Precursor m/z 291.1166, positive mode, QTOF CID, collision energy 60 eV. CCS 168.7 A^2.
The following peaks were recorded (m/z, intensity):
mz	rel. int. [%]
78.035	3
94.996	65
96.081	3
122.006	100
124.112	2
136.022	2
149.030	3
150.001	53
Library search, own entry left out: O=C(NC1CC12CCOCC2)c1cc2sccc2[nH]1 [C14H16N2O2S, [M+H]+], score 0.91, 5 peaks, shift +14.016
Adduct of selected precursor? [M+H]+
Identify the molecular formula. C15H18N2O2S
Which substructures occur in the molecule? amide, morpholine, thiophene
What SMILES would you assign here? CC1CN(C(=O)c2cc3sccc3[nH]2)CC2(CCC2)O1
